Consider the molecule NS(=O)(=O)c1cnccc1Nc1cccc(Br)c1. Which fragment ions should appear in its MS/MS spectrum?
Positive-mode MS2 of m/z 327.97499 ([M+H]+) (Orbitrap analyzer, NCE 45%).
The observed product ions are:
94.05235 [38](C5H6N2+) 125.01658 [256] 168.06800 [1000](C11H8N2+) 185.95471 [63] 203.02712 [51](C10H7N2OS+) 232.02994 [141](C11H8N2O2S+) 246.98645 [41](C11H8BrN2+) 261.97325 [119] 262.98117 [123] 293.94553 [86](C11H7BrN2OS+) 310.94814 [85](C11H8BrN2O2S+) 327.97449 [350](C11H11BrN3O2S+)
